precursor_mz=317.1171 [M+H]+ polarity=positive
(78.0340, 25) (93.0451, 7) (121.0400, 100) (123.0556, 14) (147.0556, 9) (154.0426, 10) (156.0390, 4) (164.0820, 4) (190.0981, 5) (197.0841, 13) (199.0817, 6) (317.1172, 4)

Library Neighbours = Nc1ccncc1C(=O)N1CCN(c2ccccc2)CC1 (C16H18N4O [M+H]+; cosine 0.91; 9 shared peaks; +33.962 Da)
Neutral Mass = 316.1091
Formula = C16H17ClN4O
Fragments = 123.0556 C6H7N2O+, 121.0400 C6H5N2O+, 78.0340 C5H4N+
Groups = amide, aniline nitrogen, benzene ring, pyridine, piperazine, aryl chloride
Smiles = c1c(Cl)cccc1N1CCN(C(=O)c2cnccc2N)CC1
Instrument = Bruker timsTOF Pro 2
Collision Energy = 40 eV
Ccs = 177.0
